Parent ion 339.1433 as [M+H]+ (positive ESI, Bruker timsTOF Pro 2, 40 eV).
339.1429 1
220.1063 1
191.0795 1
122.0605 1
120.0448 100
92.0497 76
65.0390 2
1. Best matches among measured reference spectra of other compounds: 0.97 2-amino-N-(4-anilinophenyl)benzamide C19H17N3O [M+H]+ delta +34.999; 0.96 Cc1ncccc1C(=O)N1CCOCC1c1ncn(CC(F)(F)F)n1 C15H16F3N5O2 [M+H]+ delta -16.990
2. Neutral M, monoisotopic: 338.1354
3. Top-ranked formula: C16H17F3N4O
4. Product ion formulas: 120.0448 C7H6NO+, 92.0497 C6H6N+
5. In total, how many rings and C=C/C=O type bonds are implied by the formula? 9
6. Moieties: amide; pyridine; piperidine; imidazole; trifluoromethyl
7. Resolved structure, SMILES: c1(C2CCCN(C(=O)c3cccnc3C)C2)ncc(C(F)(F)F)[nH]1
8. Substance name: 2-methyl-3-{3-[5-(trifluoromethyl)-1H-imidazol-2-yl]piperidine-1-carbonyl}pyridine
